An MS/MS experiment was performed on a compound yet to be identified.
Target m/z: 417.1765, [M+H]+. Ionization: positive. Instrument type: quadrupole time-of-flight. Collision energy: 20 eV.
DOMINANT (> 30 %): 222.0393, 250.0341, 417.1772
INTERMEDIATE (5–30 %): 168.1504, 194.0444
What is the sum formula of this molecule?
C21H25FN4O2S
Give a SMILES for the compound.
CCc1c(NC(=O)Cn2c(-c3ccc(F)cc3)c(C)sc2=O)cnn1CC(C)C
